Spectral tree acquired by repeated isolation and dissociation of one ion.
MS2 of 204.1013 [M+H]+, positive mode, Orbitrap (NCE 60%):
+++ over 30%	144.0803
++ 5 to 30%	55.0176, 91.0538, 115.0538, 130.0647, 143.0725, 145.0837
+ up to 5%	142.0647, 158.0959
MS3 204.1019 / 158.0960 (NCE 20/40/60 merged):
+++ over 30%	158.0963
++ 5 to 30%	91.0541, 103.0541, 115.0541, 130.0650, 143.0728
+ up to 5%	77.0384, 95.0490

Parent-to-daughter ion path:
C12H14NO2+, minus CH2O2 gives C11H12N+
{"formula": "C12H13NO2", "smiles": "Cc1cccc2c(CCC(=O)O)c[nH]c12"}
